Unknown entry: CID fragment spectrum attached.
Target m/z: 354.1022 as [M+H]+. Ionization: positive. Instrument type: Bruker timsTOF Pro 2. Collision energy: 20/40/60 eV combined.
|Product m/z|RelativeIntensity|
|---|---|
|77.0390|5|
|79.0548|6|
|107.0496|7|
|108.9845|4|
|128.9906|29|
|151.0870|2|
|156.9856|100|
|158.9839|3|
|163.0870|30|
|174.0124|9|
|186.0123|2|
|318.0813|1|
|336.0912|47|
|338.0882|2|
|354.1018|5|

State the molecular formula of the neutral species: C16H17ClFN3O3
2D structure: Cc1noc(C2CC(O)C(CNC(=O)c3cc(F)ccc3Cl)C2)n1
Name: 2-chloro-5-fluoro-N-{[(1R,2R,4S)-2-hydroxy-4-(3-methyl-1,2,4-oxadiazol-5-yl)cyclopentyl]methyl}benzamide
